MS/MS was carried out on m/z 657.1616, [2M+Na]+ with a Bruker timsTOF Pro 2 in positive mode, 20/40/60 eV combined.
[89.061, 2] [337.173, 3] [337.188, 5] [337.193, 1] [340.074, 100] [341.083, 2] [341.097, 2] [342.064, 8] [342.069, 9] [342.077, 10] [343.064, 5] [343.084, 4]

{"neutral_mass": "317.0852", "formula": "C14H20ClNO3S", "rdbe": "5", "groups": "methoxy, sulfonamide, benzene ring, aryl chloride", "smiles": "COc1cc(S(=O)(=O)NC2CCCCC2C)ccc1Cl"}
